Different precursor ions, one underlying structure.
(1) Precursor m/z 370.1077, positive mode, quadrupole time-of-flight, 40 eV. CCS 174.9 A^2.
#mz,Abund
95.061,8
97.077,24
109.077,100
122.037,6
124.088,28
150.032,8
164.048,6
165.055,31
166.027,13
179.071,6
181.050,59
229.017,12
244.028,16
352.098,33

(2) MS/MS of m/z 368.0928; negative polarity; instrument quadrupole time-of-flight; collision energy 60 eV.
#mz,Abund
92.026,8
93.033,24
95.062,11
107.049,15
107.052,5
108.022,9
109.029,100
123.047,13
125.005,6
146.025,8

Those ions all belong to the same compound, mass 369.1004 from 370.1077 as [M+H]+, 369.1001 from 368.0928 as [M-H]-.
1. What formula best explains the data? C15H19N3O6S
2. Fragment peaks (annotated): from the [M-H]- precursor, 107.049 C7H7O-, 95.062 C5H7N2-
3. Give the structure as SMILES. COc1cc(S(=O)(=O)NCc2cc(C)nn2C)cc(C(=O)O)c1OC
4. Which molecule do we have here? 5-{[(1,3-dimethyl-1H-pyrazol-5-yl)methyl]sulfamoyl}-2,3-dimethoxybenzoic acid
